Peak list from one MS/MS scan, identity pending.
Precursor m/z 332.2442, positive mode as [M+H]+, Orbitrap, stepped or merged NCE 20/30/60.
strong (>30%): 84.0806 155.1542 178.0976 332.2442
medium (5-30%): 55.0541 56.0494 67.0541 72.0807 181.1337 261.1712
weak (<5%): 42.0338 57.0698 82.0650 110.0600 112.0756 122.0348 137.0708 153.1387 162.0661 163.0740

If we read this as [M+H]+, the neutral should be 332.2442 - 1.0073 = 331.2369 Da.
Within 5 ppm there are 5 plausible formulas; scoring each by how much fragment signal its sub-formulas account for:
C18H37NS2 +0.5 ppm, 48%
C18H29N5O -0.9 ppm, 100%
C13H29F4N5 +3.1 ppm, 3%
C17H33NO5 +3.2 ppm, 45%
C15H30FN5O2 -4.3 ppm, 75%
Scoring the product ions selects C18H29N5O (mass error -0.9 ppm, RDBE 7).
Sub-formulas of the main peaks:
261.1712 C14H21N4O+, loss of pyrrolidine (C4H9N)
181.1337 C10H17N2O+, loss of C8H13N3
178.0976 C9H12N3O+, loss of C9H18N2
155.1542 C9H19N2+, loss of C9H11N3O
84.0806 C5H10N+, loss of C13H20N4O; tetrahydropyridinium (piperidine type)
67.0541 C5H7+, loss of C13H23N5O
56.0494 C3H6N+, loss of C15H24N4O
Give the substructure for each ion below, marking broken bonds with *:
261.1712 *C1CCCN(C(=O)Nc2cnc(C(C)(C)C)nc2)C1
181.1337 *C(=O)N1CCCC(N2CCCC2)C1
178.0976 *C(=O)Nc1cnc(C(C)(C)C)nc1
155.1542 *N1CCCC(N2CCCC2)C1
In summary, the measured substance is CC(C)(C)c1ncc(NC(=O)N2CCCC(N3CCCC3)C2)cn1, of composition C18H29N5O.
Note: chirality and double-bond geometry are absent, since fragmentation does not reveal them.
